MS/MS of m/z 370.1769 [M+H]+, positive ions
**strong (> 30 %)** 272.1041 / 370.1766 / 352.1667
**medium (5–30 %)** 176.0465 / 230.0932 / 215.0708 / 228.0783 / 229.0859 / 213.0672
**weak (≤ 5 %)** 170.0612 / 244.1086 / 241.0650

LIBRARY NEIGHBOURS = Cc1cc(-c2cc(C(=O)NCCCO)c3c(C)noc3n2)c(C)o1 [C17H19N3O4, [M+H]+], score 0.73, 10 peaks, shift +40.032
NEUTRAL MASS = 369.1689
FORMULA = C20H23N3O4
FRAGMENTS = 352.1667 C20H22N3O3+; 272.1041 C14H14N3O3+; 244.1086 C13H14N3O2+; 230.0932 C12H12N3O2+; 228.0783 C12H10N3O2+; 213.0672 C12H9N2O2+; 176.0465 C8H6N3O2+
NEUTRAL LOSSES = H2O (water) to 352.1667
GROUPS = amide, alcohol, pyridine, furan
SMILES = Cc1cc(-c2cc(C(=O)NC3CCCCC3O)c3c(C)noc3n2)c(C)o1
INSTRUMENT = Bruker timsTOF Pro 2
COLLISION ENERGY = stepped 20/40/60 eV
CCS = 194.1
